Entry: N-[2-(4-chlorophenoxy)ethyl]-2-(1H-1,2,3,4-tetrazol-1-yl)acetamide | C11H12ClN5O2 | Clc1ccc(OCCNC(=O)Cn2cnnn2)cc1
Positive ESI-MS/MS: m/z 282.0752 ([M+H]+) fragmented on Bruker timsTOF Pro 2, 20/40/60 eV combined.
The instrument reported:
strong (>30%): 72.042 75.020 91.055 98.072 99.043 100.051 126.068 127.075
medium (5-30%): 77.039 84.054 111.001 120.057 170.042 197.045 226.072 226.076 254.072
Collision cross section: 157.9
